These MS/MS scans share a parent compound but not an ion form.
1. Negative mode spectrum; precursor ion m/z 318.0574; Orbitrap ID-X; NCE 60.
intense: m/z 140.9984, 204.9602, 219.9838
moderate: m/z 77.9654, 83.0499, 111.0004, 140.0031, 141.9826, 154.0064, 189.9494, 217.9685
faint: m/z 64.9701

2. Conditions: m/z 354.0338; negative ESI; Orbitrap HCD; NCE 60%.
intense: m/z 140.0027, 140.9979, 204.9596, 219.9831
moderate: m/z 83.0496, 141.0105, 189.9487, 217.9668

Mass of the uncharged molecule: 319.0647 from 318.0574 as [M-H]-, 319.0644 from 354.0338 as [M+Cl]-.
{"formula": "C13H18ClNO4S", "fragments": "from the [M-H]- precursor, 219.9838 C7H7ClNO3S-, 217.9685 C7H5ClNO3S-, 189.9494 C6H3ClO3S-, 111.0004 C6H4Cl-, 83.0499 C5H7O-", "smiles": "c1cc(OC)c(Cl)cc1S(=O)(=O)NCCC(O)C1CC1"}
